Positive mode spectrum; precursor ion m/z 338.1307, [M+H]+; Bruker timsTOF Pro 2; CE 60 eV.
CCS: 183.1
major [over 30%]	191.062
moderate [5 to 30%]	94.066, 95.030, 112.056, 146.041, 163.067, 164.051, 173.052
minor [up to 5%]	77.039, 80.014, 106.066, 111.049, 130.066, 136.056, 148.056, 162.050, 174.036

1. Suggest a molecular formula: C19H16FN3O2
2. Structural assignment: O=C(CCn1nc(-c2ccc(F)cc2)ccc1=O)Nc1ccccc1
